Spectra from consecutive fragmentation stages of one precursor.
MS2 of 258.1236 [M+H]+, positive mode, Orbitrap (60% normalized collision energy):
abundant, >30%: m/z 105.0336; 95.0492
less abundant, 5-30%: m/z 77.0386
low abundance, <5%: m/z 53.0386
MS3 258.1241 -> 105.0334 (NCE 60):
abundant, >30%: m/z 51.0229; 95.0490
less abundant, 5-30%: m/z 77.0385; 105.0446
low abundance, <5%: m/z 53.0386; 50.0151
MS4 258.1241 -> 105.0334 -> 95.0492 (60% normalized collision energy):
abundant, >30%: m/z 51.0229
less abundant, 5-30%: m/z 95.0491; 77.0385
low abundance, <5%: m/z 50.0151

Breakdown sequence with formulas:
C14H16N3O2+ -(C7H11N3O)-> C7H5O+
1. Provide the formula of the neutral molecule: C14H15N3O2
2. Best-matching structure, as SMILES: Cc1nnc(C2CCCN2C(=O)c2ccccc2)o1
